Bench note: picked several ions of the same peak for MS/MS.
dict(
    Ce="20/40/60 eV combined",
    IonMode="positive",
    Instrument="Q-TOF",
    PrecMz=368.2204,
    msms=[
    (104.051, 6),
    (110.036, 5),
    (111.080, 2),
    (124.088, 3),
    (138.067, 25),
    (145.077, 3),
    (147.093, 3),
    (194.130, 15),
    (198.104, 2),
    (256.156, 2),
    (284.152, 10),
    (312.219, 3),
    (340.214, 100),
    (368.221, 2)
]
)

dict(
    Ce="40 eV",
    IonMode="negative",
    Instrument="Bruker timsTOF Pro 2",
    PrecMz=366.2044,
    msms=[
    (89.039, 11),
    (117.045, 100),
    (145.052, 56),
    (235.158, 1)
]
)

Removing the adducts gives 367.2131 from 368.2204 as [M+H]+; 367.2117 from 366.2044 as [M-H]-.
{"formula": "C19H25N7O", "fragments": "from the [M-H]- precursor, 145.052 C7H5N4-; 117.045 C7H5N2-", "smiles": "CCc1c(NC(=O)C(C)n2nnc(-c3ccccc3)n2)cnn1CC(C)C", "name": "N-[5-ethyl-1-(2-methylpropyl)-1H-pyrazol-4-yl]-2-(5-phenyl-2H-1,2,3,4-tetrazol-2-yl)propanamide"}
